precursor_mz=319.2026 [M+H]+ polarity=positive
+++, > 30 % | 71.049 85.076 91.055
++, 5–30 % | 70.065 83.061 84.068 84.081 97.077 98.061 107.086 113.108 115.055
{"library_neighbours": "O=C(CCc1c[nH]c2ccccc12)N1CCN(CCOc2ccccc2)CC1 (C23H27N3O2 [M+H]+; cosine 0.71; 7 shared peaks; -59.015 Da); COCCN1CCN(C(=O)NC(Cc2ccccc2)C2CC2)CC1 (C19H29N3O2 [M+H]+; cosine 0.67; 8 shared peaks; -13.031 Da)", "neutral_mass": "318.1943", "formula": "C18H26N2O3", "rdbe": "7", "name": "1-[2-(4-methylphenoxy)ethyl]-4-(oxolane-2-carbonyl)piperazine", "smiles": "Cc1ccc(OCCN2CCN(C(=O)C3CCCO3)CC2)cc1", "instrument": "Bruker timsTOF Pro 2", "collision_energy": "60 eV", "ccs": "182.8"}
